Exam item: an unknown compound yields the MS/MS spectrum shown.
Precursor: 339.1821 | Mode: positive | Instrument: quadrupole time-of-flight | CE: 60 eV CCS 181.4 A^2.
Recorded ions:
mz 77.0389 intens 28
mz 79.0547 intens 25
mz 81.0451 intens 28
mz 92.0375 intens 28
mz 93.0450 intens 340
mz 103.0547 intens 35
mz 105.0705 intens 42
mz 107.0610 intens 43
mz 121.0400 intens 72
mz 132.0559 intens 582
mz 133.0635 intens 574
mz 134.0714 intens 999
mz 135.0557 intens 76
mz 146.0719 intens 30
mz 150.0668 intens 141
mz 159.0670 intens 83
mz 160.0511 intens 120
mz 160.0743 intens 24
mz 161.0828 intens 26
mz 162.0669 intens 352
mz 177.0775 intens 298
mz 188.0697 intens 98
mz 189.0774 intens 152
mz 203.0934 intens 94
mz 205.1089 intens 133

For [M+H]+ the neutral molecule weighs 339.1821 - 1.0073 = 338.1748.
38 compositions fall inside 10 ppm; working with C19H22N4O2 (+1.6 ppm; RDBE 11).
Product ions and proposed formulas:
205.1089 C10H13N4O+, loss of C9H10O
189.0774 C9H9N4O+, loss of C10H14O
177.0775 C8H9N4O+, loss of C11H14O
162.0669 C8H8N3O+, loss of C11H15NO
134.0714 C7H8N3+, loss of C12H15NO2
133.0635 C9H9O+, loss of C10H14N4O
132.0559 C7H6N3+, loss of C12H17NO2
Structural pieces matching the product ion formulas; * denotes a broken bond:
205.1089 *N(CC)C(=O)c1cnc2[nH]c(C)nc2c1
177.0775 *N(*)C(=O)c1cnc2[nH]c(C)nc2c1
162.0669 *C(=O)c1cnc2[nH]c(C)nc2c1
134.0714 *c1cnc2[nH]c(C)nc2c1
With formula C19H22N4O2, the structure that explains the spectrum is CCN(C(=O)c1cnc2[nH]c(C)nc2c1)C(C)c1cccc(OC)c1.
